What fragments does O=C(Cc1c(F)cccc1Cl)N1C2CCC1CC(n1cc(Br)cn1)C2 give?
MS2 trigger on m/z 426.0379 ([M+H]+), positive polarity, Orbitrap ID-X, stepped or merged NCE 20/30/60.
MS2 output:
S [30-100%]	110.096
M [5-30%]	426.038; 280.090; 143.005; 67.054; 68.049; 93.069
W [0-5%]	256.044
